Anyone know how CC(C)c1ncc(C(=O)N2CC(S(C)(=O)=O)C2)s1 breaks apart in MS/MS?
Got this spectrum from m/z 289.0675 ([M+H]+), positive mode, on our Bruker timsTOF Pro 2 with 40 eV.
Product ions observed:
pic 127.0458 intensité 100 C6H9NS+
pic 195.0597 intensité 62 C9H11N2OS+
pic 183.0597 intensité 24 C8H11N2OS+
pic 209.0751 intensité 15 C10H13N2OS+
pic 168.0358 intensité 11 C7H8N2OS+
pic 126.0379 intensité 11 C6H8NS+
pic 180.0359 intensité 10 C8H8N2OS+
pic 154.0696 intensité 10
pic 155.0765 intensité 10
pic 289.0690 intensité 8 C11H17N2O3S2+
pic 140.0537 intensité 6
pic 140.0173 intensité 5 C6H6NOS+
pic 194.0515 intensité 5 C9H10N2OS+
pic 112.0226 intensité 5 C5H6NS+
pic 153.0481 intensité 5 C7H9N2S+
pic 94.0659 intensité 3
pic 182.0645 intensité 3 C9H12NOS+
pic 153.0125 intensité 3 C6H5N2OS+
pic 167.0765 intensité 3
pic 154.0326 intensité 2 C7H8NOS+
